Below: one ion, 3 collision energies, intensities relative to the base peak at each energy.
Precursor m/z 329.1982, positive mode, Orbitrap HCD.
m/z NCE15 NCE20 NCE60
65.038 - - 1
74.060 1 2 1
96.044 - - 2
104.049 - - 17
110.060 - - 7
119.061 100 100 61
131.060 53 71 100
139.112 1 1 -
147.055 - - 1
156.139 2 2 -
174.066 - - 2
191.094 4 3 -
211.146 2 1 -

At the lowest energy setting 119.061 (C7H7N2+) is the base peak; at the highest, 131.060 (C8H7N2+) is.
{"adduct": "[M+H]+", "formula": "C18H24N4O2", "smiles": "O=C(NCc1cnn2ccccc12)NC1CCOC2(CCCC2)C1"}
